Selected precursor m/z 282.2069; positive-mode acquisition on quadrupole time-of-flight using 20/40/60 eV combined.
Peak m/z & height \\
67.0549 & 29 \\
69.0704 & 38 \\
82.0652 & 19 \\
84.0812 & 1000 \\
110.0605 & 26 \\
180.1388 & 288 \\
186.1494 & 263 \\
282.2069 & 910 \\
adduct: [M+H]+
neutral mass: 281.1991
precursor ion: C16H28NO3+
fragments: 186.1494 C10H20NO2+; 180.1388 C11H18NO+; 84.0812 C5H10N+; 69.0704 C5H9+
diagnostic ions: 84.0812 = tetrahydropyridinium (piperidine type)
formula: C16H27NO3
rdbe: 4
groups: amide, piperidine
smiles: O=C(CC1CCC1)N1CCC(OCC2CCOC2)CC1
